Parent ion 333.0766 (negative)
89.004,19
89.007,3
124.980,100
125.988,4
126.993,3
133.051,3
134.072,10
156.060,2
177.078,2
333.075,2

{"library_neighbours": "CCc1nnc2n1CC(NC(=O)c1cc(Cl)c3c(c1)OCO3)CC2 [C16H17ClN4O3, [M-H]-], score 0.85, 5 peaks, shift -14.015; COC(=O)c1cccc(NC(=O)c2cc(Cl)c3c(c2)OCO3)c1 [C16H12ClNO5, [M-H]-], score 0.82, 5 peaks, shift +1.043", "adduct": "[M-H]-", "candidate_formulas": "C15H15ClN4O3 (+1.8 ppm), C13H20ClN2O4P (-3.1 ppm), C10H21ClFN2O5P (-6.5 ppm); 99 CHNOPSFCl formulas within 10 ppm", "formula": "C15H15ClN4O3", "fragments": "134.072 C7H8N3-, 124.980 C6H2ClO-, 89.004 C6HO-", "groups": "amide, benzene ring, aryl chloride", "smiles": "c12c(Cl)cc(C(=O)NC3CCc4nnc(C)n4C3)cc1OCO2", "instrument": "Bruker timsTOF Pro 2", "collision_energy": "40 eV", "ccs": "182.2"}
